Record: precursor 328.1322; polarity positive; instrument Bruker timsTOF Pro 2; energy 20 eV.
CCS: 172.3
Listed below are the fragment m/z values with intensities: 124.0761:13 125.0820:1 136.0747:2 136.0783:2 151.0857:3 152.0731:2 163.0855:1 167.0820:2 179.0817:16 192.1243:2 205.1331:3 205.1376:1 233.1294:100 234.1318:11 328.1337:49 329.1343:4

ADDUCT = [M+H]+
FORMULA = C14H21N3O4S
FRAGMENTS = 233.1294 C13H17N2O2+, 179.0817 C9H11N2O2+, 124.0761 C7H10NO+
SMILES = C1(S(=O)(=O)NC)CCN(C(=O)c2noc3c2CCCC3)CC1
